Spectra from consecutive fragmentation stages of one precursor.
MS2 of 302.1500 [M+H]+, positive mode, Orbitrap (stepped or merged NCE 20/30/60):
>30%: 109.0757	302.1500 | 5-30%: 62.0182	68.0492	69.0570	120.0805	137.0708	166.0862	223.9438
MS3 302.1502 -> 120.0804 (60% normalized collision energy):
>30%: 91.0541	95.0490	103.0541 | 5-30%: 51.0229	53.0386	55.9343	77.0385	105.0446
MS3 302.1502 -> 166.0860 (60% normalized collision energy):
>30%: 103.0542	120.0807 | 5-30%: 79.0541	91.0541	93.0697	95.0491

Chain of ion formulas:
C16H20N3O3+ -(C8H10N2O3)-> C8H10N+
C16H20N3O3+ -(C7H8N2O)-> C9H12NO2+
Formula: C16H19N3O3
Smiles: Cc1n[nH]c(C)c1CC(=O)NC(Cc1ccccc1)C(=O)O
